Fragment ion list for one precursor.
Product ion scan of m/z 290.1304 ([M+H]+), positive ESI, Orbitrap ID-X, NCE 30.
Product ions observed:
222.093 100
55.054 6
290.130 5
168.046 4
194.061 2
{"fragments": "222.093 C12H13FNO2+; 168.046 C8H7FNO2+; 55.054 C4H7+", "formula": "C15H16FN3O2", "smiles": "O=C(O)c1cc(F)cc(N2CCC(n3cccn3)CC2)c1", "name": "3-(4-(1H-PYRAZOL-1-YL)PIPERIDIN-1-YL)-5-FLUOROBENZOIC ACID"}
